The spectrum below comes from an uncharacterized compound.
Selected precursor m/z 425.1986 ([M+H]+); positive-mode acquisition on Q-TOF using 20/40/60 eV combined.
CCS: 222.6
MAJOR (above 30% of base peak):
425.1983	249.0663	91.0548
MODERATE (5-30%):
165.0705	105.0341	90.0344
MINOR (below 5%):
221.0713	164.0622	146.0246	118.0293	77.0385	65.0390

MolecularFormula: C26H24N4O2
What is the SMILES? O=C(c1ccc(-c2nnc(-c3ccccc3)o2)cc1)N1CCN(Cc2ccccc2)CC1
